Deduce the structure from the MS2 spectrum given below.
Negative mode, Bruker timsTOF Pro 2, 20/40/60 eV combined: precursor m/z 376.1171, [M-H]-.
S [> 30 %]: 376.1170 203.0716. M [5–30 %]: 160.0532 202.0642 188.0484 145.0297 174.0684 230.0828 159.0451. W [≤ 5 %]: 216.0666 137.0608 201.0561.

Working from [M-H]-: M = 376.1171 + 1.0073 = 377.1244 Da.
Formula: C20H18F3NO3, +1.3 ppm, RDBE 11 (one of 106 candidates at 10 ppm).
Explaining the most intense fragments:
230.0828 C13H12NO3-, loss of C7H5F3
203.0716 C12H11O3-, loss of C8H6F3N
174.0684 C11H10O2-, loss of C9H7F3NO
160.0532 C10H8O2-, loss of C10H9F3NO
145.0297 C9H5O2-, loss of C11H12F3NO
Thus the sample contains 6-ethyl-7-hydroxy-4-({methyl[(3,4,5-trifluorophenyl)methyl]amino}methyl)-2H-chromen-2-one (C20H18F3NO3), drawn as CCc1cc2c(CN(C)Cc3cc(F)c(F)c(F)c3)cc(=O)oc2cc1O.
